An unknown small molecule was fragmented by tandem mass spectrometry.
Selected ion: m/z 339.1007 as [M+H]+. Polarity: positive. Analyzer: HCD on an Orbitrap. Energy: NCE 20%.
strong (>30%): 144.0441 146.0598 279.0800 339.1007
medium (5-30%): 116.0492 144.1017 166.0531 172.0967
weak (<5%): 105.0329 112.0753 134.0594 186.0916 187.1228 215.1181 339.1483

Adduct [M+H]+ -> M = 339.1007 - 1.0073 = 338.0934 Da
Taking C15H18N2O5S from the 49 candidates at 5 ppm (-0.6 ppm error, RDBE 8).
Major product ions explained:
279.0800 C13H15N2O3S+, loss of C2H4O2
166.0531 C5H12NO3S+, loss of C10H7NO2
146.0598 C9H8NO+, loss of C6H11NO4S
144.0441 C9H6NO+, loss of C6H13NO4S
116.0492 C8H6N+, loss of C7H13NO5S
Observed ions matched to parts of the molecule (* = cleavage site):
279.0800 *C(NS(=O)(=O)c1cnc(-c2ccccc2)o1)C(C)C
166.0531 *C(=O)C(NS(*)(=O)=O)C(C)C
146.0598 *c1cnc(-c2ccccc2)o1
144.0441 *c1cnc(-c2ccccc2)o1
Best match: COC(=O)C(NS(=O)(=O)c1cnc(-c2ccccc2)o1)C(C)C [C15H18N2O5S]
